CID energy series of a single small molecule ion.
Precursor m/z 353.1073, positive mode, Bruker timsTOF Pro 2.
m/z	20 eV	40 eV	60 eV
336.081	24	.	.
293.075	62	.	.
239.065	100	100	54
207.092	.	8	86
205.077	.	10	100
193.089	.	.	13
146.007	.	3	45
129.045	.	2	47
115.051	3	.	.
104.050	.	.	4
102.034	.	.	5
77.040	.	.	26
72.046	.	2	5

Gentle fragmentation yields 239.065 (C14H11N2S+) as the main ion, while stronger fragmentation makes 205.077 (C14H9N2+) the main ion.
What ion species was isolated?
[M+H]+
Major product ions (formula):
336.081 C18H14N3O2S+, 293.075 C17H13N2OS+, 239.065 C14H11N2S+, 207.092 C14H11N2+, 205.077 C14H9N2+, 146.007 C8H4NS+, 129.045 C8H5N2+, 77.040 C6H5+
Determine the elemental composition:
C18H16N4O2S
Proposed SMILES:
NC(=O)NC(=O)CCSc1nnc(-c2ccccc2)c2ccccc12
Record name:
{3-[(4-phenylphthalazin-1-yl)sulfanyl]propanoyl}urea
